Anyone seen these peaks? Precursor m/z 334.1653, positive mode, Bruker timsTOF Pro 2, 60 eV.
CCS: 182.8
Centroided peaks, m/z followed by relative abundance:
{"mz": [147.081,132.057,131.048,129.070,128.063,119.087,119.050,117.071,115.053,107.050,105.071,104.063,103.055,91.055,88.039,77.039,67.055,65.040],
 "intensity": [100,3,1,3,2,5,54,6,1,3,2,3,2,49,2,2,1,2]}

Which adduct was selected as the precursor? [M+H]+. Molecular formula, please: C18H23NO5. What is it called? 2-[2-(3,4-dihydro-2H-1-benzopyran-6-yl)-N-(oxan-4-yl)acetamido]acetic acid. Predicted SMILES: O=C(O)CN(C(=O)Cc1ccc2c(c1)CCCO2)C1CCOCC1.
